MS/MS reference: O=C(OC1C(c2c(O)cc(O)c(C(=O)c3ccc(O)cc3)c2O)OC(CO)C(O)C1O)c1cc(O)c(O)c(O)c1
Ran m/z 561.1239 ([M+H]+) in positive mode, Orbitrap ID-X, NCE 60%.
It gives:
(79.018,5) [C5H3O+]|(81.033,5) [C5H5O+]|(85.028,5) [C4H5O2+]|(121.028,35) [C7H5O2+]|
(125.023,5) [C6H5O3+]|(143.034,9) [C6H7O4+]|(149.023,5) [C8H5O3+]|(153.018,100) [C7H5O4+]|
(165.019,5) [C8H5O4+]|(177.019,25) [C9H5O4+]|(191.034,5) [C10H7O4+]|(195.029,40) [C9H7O5+]
